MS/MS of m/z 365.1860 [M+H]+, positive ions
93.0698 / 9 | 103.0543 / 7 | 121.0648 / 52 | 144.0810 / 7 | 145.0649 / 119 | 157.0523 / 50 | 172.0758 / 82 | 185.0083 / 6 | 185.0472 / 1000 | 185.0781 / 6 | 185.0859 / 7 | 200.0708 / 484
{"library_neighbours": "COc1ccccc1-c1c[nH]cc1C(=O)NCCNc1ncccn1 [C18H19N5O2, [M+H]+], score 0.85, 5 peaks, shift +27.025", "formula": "C22H24N2O3", "fragments": "200.0708 C12H10NO2+, 185.0472 C11H7NO2+, 172.0758 C11H10NO+, 145.0649 C10H9O+, 121.0648 C8H9O+", "smiles": "CCOc1ccccc1CCNC(=O)C=Cc1c[nH]c2c(OC)cccc12", "instrument": "Orbitrap ID-X", "collision_energy": "60% (normalized)"}
